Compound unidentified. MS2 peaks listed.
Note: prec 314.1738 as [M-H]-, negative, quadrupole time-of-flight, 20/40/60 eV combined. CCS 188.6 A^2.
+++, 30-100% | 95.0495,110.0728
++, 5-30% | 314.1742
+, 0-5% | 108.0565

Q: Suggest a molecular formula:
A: C15H21N7O
Q: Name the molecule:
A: 3-(1,3-dimethyl-1H-pyrazol-5-yl)-1-[1-(pyrimidin-2-yl)piperidin-4-yl]urea
Q: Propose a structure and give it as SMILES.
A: Cc1cc(NC(=O)NC2CCN(c3ncccn3)CC2)n(C)n1
